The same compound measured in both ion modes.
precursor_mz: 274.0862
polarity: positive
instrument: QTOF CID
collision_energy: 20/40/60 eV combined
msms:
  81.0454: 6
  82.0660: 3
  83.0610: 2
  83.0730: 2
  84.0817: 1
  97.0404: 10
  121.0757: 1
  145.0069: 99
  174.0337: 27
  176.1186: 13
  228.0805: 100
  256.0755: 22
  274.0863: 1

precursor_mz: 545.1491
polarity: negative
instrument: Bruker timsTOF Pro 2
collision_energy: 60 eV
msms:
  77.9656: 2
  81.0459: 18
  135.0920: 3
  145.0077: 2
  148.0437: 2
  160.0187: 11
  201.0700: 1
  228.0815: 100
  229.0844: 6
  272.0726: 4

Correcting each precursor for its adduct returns 273.0789 from 274.0862 as [M+H]+, 273.0782 from 545.1491 as [2M-H]-.
State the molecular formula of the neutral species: C10H15N3O4S. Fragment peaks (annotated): from the [2M-H]- precursor, 228.0815 C9H14N3O2S-; 160.0187 C4H6N3O2S-; 81.0459 C4H5N2-. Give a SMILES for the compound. Cn1cc(S(=O)(=O)N2CCCC(C(=O)O)C2)cn1.
